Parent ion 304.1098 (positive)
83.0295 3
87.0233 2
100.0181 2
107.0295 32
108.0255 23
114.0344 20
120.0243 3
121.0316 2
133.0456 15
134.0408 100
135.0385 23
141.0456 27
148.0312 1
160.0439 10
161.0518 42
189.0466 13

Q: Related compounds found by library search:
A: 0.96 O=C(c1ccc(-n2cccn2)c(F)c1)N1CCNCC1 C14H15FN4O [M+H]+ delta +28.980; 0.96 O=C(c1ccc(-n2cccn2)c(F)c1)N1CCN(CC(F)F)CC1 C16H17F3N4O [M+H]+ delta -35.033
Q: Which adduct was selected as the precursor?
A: [M+H]+
Q: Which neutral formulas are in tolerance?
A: C15H14FN3O3 (+2.0 ppm), C12H21ClF3NS (-3.3 ppm), C8H11F2N9O2 (+7.1 ppm), C23H13N (-7.5 ppm); 47 CHNOPSFCl formulas within 10 ppm
Q: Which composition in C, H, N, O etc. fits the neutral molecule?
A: C15H14FN3O3
Q: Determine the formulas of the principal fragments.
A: 189.0466 C10H6FN2O+; 161.0518 C9H6FN2+; 160.0439 C9H5FN2+; 134.0408 C8H5FN+; 108.0255 C6H3FN+; 107.0295 C7H4F+
Q: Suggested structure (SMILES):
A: O=C(O)C1CCCN1C(=O)c1ccc(-n2cccn2)c(F)c1
Q: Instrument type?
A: Bruker timsTOF Pro 2
Q: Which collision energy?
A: 60 eV
Q: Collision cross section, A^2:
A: 168.3
